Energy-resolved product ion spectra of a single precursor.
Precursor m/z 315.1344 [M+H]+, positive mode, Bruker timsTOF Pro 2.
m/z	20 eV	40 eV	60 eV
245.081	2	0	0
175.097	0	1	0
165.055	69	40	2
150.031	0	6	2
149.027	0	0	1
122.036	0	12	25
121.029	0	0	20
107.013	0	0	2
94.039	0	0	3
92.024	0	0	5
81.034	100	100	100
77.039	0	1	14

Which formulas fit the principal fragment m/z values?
165.055 C9H9O3+; 122.036 C7H6O2+; 121.029 C7H5O2+; 81.034 C5H5O+; 77.039 C6H5+
Best-fit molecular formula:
C17H18N2O4
Write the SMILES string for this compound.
c1ccc(CN(CCC#N)C(=O)c2cccc(OC)c2OC)o1
